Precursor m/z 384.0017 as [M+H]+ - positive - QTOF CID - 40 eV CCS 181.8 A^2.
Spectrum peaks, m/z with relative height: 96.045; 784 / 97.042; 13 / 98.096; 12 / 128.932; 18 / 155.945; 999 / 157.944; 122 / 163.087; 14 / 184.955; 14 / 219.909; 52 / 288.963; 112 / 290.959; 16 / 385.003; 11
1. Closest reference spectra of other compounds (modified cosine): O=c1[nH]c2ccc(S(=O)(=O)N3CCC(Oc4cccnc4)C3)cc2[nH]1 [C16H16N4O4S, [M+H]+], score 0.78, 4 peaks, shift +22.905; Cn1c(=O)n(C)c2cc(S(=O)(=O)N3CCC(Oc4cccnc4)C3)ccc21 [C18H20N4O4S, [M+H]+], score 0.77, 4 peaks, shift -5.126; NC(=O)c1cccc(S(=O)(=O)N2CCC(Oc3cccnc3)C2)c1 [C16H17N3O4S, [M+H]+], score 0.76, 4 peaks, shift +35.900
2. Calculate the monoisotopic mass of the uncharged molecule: 382.9939
3. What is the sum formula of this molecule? C14H14BrN3O3S
4. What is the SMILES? O=S(=O)(c1cncc(Br)c1)N1CCC(Oc2ccncc2)C1
